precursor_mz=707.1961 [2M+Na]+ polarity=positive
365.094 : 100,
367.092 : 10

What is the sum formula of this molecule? C18H18N2O3S
Instrument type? Bruker timsTOF Pro 2
Energy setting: 20 eV
Collision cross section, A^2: 255.5
